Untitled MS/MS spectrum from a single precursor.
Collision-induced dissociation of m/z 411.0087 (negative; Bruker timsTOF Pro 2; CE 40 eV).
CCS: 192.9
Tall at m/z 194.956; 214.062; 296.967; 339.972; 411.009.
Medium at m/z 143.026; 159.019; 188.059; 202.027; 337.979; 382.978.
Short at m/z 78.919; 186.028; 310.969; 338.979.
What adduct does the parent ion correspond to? [M-H]-
Mass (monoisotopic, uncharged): 412.0171
Precursor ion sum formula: C18H12BrN4O3-
Which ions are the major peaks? 382.978 C16H8BrN4O3-, 194.956 C7H4BrN2-, 188.059 C10H8N2O2-, 159.019 C8H3N2O2-, 143.026 C8H3N2O-, 78.919 Br-
Determine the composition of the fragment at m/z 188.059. C10H8N2O2-
Name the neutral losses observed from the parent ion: C2H4 (ethylene) to 382.978
Diagnostic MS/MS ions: 78.919 = bromide
What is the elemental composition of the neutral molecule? C18H13BrN4O3
Rings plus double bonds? 14
Which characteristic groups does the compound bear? benzene ring; pyrimidine; aryl bromide
What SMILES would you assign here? c1(-c2ccc(Br)cc2)noc(-c2ccc3c(=O)n(CC)c(=O)[nH]c3c2)n1
